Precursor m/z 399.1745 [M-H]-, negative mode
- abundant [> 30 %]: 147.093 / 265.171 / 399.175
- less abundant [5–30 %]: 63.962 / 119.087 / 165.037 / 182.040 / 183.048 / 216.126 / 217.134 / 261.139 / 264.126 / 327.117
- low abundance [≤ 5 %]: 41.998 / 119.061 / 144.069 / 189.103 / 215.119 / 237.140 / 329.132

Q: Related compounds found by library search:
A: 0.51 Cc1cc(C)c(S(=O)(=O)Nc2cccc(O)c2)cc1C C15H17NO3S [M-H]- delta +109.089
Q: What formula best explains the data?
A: C22H28N2O3S
Q: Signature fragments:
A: 41.998 = cyanate
Q: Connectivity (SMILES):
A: Cc1cc(C)c(S(=O)(=O)Nc2ccc3c(c2)N(C(=O)C(C)C)CCC3)cc1C
Q: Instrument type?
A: Orbitrap ID-X, MSn scans merged into one pseudo-MS2
Q: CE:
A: stepped or merged NCE 20/40/60
